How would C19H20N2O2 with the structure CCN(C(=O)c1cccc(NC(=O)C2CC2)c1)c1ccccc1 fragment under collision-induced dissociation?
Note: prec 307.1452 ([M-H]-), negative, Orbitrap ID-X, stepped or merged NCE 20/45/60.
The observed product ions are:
strong (>30%): 307.1450
medium (5-30%): 239.1179 168.0809 159.0681
weak (<5%): 236.1070 213.1023 185.0711 166.0653 160.0757 122.0241 41.9980
